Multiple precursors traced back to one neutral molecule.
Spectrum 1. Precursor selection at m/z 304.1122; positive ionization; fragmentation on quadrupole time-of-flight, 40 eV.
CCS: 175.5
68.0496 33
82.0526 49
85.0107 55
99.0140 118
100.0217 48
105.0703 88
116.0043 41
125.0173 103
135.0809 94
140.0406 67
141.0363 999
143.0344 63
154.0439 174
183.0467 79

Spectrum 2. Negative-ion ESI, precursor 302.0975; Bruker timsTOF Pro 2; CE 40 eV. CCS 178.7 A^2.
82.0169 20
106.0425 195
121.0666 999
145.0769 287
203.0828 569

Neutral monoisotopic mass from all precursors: 303.1049 from 304.1122 as [M+H]+, 303.1048 from 302.0975 as [M-H]-.
- Give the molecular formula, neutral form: C15H17N3O2S
- Fragmentation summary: from the [M-H]- precursor, 121.0666 C8H9O-
- Molecular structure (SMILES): CCc1ccccc1OCC(=O)Nc1nnc(C2CC2)s1
